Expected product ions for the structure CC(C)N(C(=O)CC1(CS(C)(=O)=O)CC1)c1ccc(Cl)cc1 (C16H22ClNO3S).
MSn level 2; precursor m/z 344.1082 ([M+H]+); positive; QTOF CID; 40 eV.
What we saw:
81.0016 ... 10 = CH5O2S+; 83.0499 ... 18 = C5H7O+; 84.0582 ... 9 = C5H8O+; 85.0653 ... 13 = C5H9O+; 90.0342 ... 3 = C6H4N+; 95.0500 ... 10 = C6H7O+;
99.0001 ... 4; 111.0004 ... 2 = C6H4Cl+; 113.0612 ... 2; 126.0109 ... 82 = C6H5ClN+; 128.0270 ... 16 = C6H7ClN+; 147.0480 ... 57 = C6H11O2S+;
154.0059 ... 100 = C7H5ClNO+; 154.0429 ... 2 = C8H9ClN+; 175.0423 ... 13 = C7H11O3S+; 180.0580 ... 9 = C10H11ClN+; 196.0528 ... 3 = C10H11ClNO+; 204.0592 ... 2;
205.0653 ... 3; 222.0689 ... 17 = C12H13ClNO+
Ion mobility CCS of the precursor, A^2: 177.2
